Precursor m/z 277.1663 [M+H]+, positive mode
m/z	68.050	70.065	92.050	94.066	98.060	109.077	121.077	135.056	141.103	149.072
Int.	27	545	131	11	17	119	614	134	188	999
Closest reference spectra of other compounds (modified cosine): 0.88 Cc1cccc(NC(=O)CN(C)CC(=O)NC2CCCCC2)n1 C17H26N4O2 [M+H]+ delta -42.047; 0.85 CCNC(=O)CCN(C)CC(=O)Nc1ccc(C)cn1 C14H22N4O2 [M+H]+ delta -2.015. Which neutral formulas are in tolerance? C14H20N4O2 (+1.4 ppm), C9H21ClN8 (+4.5 ppm), C13H25ClN2O2 (-5.2 ppm), C9H20F4N4O (+6.2 ppm), C13H24O6 (+6.3 ppm); 8 CHNOPSFCl formulas within 10 ppm. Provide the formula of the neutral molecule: C14H20N4O2. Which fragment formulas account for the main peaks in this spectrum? 149.072 C8H9N2O+, 141.103 C7H13N2O+, 135.056 C7H7N2O+, 121.077 C7H9N2+, 70.065 C4H8N+. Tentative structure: C=CCNC(=O)CN(C)CC(=O)Nc1cccc(C)n1. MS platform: Bruker timsTOF Pro 2. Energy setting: 40 eV. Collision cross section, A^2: 165.8.
